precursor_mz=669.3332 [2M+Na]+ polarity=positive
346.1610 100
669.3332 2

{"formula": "C15H24F3NO3", "instrument": "Bruker timsTOF Pro 2", "collision_energy": "20 eV", "ccs": "235.3"}
